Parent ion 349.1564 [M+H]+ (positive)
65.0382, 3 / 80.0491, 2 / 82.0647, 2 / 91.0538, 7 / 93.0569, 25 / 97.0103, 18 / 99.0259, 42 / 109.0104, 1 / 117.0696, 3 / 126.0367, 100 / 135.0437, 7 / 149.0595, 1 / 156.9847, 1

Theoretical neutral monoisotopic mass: 348.1508. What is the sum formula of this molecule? C18H24N2O3S. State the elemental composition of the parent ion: C18H25N2O3S+. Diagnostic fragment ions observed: 91.0538 = benzyl/tropylium. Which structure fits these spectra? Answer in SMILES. O=C(NCCCc1ccccc1)NCC(OCCO)c1cccs1. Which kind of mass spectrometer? Orbitrap ID-X. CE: NCE 60%.
